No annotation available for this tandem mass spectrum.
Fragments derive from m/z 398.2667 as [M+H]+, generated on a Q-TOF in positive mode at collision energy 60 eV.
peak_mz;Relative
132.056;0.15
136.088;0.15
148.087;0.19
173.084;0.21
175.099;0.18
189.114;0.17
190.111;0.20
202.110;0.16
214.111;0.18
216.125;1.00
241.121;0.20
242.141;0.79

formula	C21H31N7O
smiles	Cc1cc(C)n(-c2cncc(N3CCN(CC(=O)NC4CCCCC4)CC3)n2)n1
